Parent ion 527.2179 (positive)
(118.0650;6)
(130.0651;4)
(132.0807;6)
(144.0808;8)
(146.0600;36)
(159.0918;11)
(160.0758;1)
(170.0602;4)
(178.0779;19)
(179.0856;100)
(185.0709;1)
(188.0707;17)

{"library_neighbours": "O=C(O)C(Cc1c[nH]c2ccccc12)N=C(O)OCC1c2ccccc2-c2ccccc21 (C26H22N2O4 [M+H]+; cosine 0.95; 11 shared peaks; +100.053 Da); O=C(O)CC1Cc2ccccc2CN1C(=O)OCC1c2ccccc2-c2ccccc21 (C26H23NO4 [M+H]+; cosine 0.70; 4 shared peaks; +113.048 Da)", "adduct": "[M+H]+", "neutral_mass": "526.2104", "formula": "C31H30N2O6", "diagnostic_ions": "159.0918 = tryptophan immonium; 130.0651 = indolylmethyl (quinolinium)", "groups": "carboxylic acid; carbamate; benzene ring; indole", "smiles": "c1ccc2c(c1)C(COC(=O)NC(Cc1cn(C(=O)OC(C)(C)C)c3ccccc13)C(=O)O)c1ccccc1-2", "name": "Fmoc-D-Trp(Boc)-OH", "instrument": "Orbitrap ID-X", "collision_energy": "NCE 60%"}
